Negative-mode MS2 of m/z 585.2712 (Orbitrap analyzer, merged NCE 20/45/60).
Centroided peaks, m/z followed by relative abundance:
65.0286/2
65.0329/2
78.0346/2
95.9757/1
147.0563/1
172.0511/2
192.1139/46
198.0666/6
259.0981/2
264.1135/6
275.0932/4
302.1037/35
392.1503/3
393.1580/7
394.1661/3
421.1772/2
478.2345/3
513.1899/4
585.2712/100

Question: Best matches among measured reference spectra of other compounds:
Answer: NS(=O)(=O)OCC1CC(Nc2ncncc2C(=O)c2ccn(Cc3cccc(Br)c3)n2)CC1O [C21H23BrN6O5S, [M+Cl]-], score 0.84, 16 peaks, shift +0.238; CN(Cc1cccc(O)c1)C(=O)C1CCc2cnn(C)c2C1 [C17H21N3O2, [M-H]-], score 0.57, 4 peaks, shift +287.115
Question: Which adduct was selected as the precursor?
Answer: [M-H]-
Question: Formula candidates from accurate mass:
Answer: C21H44ClF4N6O4P (-0.3 ppm), C34H34N8O2 (-3.4 ppm), C25H38F3N8O3P (+4.8 ppm); 231 CHNOPSFCl formulas within 5 ppm
Question: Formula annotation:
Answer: C34H34N8O2
Question: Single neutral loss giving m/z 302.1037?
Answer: C17H21N3O
Question: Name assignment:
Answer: PDGFRalpha kinase inhibitor 1
Question: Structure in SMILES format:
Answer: Cc1ccc(NC(=O)c2ccc(CN(CCN(C)C)C(=O)c3cccnc3)cc2)cc1Nc1nccc(-c2cccnc2)n1
